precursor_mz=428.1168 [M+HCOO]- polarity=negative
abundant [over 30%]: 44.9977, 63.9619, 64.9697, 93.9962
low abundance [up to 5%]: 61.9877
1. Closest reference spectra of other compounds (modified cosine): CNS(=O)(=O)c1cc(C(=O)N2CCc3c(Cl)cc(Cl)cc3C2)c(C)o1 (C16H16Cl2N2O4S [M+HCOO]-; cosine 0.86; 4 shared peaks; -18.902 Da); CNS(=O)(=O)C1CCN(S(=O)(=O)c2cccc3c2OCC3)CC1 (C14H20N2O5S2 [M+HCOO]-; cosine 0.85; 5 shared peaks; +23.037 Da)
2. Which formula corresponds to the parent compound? C16H22ClN5O2S
3. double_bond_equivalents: 8
4. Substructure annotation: tertiary amine; sulfonamide; benzene ring; piperidine; aryl chloride
5. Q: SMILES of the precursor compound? CNS(=O)(=O)C1CCN(Cc2nnc(-c3ccc(Cl)cc3)n2C)CC1
6. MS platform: Orbitrap ID-X
7. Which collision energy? NCE 60%
